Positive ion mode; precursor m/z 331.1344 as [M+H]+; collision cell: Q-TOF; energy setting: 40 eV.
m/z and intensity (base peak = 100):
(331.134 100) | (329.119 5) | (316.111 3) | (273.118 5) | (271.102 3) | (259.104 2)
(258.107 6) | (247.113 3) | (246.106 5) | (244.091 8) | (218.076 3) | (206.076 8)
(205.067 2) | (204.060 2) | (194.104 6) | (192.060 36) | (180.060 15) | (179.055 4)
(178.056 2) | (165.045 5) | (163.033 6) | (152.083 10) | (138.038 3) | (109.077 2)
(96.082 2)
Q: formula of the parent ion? C15H19N6OS+. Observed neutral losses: CH3 (a methyl radical) to 316.111. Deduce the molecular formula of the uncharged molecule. C15H18N6OS. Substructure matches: aniline nitrogen, piperidine, thiophene, pyrimidine. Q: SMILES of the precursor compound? CCc1cc2c(N3CCC(c4nc(=O)[nH][nH]4)CC3)ncnc2s1.
